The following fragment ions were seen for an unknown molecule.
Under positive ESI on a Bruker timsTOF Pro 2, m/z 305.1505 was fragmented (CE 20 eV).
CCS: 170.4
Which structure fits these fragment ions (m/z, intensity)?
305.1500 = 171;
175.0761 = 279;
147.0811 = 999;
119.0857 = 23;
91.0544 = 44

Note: [M+H]+ assumed; M = 305.1505 - 1.0073 = 304.1432 Da.
Filtering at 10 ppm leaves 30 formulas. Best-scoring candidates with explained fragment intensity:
C9H20N8O2S +0.8 ppm, 100%
C16H20N2O4 +3.0 ppm, 100%
C16H20F4O -5.9 ppm, 100%
C16H21ClN4 -7.4 ppm, 100%
Fragment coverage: C16H20N2O4 equals C16H20F4O. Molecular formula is C16H20N2O4 (+3.0 ppm, RDBE 8).
Taking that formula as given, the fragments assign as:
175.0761 C11H11O2+, loss of C5H10N2O2
147.0811 C10H11O+, loss of C6H10N2O3
91.0544 C7H7+, loss of C9H14N2O4
Substructures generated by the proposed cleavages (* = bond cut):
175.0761 *C(=O)C1(c2cccc(OC)c2)CC1
147.0811 *C1(c2cccc(OC)c2)CC1
Hit: 3-hydroxy-1-[1-(3-methoxyphenyl)cyclopropanecarbonyl]pyrrolidine-3-carboxamide, C16H20N2O4, COc1cccc(C2(C(=O)N3CCC(O)(C(N)=O)C3)CC2)c1
